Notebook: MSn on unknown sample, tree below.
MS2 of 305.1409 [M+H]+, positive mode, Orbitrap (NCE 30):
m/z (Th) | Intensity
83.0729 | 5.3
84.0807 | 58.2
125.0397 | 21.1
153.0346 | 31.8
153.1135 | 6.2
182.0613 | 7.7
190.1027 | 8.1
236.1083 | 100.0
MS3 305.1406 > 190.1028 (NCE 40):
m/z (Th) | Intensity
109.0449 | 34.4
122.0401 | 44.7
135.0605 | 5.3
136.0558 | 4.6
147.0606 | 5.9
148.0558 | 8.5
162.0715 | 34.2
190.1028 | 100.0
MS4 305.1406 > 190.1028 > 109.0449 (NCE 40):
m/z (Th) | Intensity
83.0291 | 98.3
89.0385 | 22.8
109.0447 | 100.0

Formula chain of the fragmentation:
C15H18FN4O2+ -(C3H5N3O2)-> C12H13FN+ -(C5H7N)-> C7H6F+
formula: C15H17FN4O2
smiles: O=C(O)C(c1ccccc1F)N1CCCC(n2cncn2)C1
